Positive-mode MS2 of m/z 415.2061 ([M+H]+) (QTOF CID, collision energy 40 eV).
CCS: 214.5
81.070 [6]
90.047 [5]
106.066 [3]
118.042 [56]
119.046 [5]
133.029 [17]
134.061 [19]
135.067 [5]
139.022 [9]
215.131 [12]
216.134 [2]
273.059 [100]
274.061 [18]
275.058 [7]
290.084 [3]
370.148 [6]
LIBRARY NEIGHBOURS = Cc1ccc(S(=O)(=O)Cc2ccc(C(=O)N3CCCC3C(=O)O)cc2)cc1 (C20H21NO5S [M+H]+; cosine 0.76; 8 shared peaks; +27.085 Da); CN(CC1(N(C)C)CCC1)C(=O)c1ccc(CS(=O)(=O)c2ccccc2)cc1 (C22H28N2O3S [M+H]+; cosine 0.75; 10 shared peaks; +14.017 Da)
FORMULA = C23H30N2O3S
PRECURSOR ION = C23H31N2O3S+
FRAGMENTS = 273.059 C15H13O3S+; 215.131 C14H17NO+; 139.022 C7H7OS+; 134.061 C8H8NO+; 118.042 C8H6O+
SMILES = c1cc(S(=O)(=O)Cc2ccc(C(=O)NCC3(N(C)C)CCCC3)cc2)ccc1C
NAME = N-{[1-(dimethylamino)cyclopentyl]methyl}-4-[(4-methylbenzenesulfonyl)methyl]benzamide
